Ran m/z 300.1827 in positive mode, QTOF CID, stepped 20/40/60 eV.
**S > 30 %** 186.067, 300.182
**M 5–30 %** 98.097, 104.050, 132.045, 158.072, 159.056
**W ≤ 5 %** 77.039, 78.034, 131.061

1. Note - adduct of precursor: [M+H]+
2. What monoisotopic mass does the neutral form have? 299.1746
3. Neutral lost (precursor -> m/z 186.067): C6H14N2
4. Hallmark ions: 77.039 = phenyl
5. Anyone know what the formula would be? C16H21N5O
6. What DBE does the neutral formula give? 9
7. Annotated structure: Cc1cc(-n2cncn2)ccc1C(=O)NC1CCN(C)CC1
